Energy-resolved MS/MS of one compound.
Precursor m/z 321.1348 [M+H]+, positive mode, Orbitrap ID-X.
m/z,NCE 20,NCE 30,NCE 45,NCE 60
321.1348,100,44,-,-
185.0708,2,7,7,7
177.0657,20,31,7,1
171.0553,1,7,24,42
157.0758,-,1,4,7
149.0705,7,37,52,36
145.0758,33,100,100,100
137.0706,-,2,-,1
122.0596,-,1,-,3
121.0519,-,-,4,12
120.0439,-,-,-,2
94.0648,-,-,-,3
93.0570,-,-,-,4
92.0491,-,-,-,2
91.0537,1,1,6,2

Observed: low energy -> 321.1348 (C18H17N4O2+) base peak; high energy -> 145.0758 (C9H9N2+) base peak.
FRAGMENTS	177.0657 C9H9N2O2+, 171.0553 C10H7N2O+, 149.0705 C8H9N2O+, 145.0758 C9H9N2+
FORMULA	C18H16N4O2
SMILES	C1CC1c1ccc(=O)n(CC(=O)Nc2cccc3ncccc23)n1
